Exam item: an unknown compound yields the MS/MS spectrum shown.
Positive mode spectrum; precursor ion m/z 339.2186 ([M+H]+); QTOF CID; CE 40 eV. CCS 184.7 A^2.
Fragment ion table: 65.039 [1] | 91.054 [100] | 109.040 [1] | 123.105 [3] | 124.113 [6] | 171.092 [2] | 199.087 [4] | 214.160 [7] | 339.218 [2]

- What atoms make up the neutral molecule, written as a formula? C20H26N4O
- Connectivity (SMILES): CCC1(CNC(=O)c2ccnnc2)CCN(Cc2ccccc2)CC1
